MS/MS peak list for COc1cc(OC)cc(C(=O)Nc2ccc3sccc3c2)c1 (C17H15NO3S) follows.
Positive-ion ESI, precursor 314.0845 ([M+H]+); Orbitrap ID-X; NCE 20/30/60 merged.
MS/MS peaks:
79.0538 4 C6H7+
94.0409 2 C6H6O+
95.0487 8 C6H7O+
109.0644 5 C7H9O+
122.0358 33 C7H6O2+
124.0517 5 C7H8O2+
125.0593 10 C7H9O2+
137.0595 2 C8H9O2+
139.0753 17 C8H11O2+
148.0213 5 C8H6NS+
155.0699 44
165.0546 100 C9H9O3+
176.0166 4 C9H6NOS+
314.0847 83 C17H16NO3S+
